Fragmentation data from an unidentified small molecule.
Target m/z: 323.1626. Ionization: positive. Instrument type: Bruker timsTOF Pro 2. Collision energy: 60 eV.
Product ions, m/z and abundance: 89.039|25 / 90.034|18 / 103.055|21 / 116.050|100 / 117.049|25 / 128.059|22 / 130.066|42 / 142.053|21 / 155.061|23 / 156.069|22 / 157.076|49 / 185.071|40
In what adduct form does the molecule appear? [M+H]+
What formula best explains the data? C17H18N6O
Best-matching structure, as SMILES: n1nc(C)n2c1CN(C(=O)c1ccc(-n3nccc3C)cc1)CC2
